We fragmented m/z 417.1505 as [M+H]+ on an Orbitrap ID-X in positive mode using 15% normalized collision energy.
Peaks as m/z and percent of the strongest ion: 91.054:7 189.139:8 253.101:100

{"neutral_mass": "416.1431", "candidate_formulas": "C19H21FN6O2S (+0.4 ppm), C13H26ClF5N4OS (-0.9 ppm), C11H25FN8O4S2 (+1.9 ppm); 91 CHNOPSFCl formulas within 5 ppm", "formula": "C19H21FN6O2S", "diagnostic_ions": "91.054 = benzyl/tropylium", "rdbe": "12", "smiles": "O=S(=O)(Cc1ccccc1)N1CCN(Cc2nnnn2-c2cccc(F)c2)CC1"}
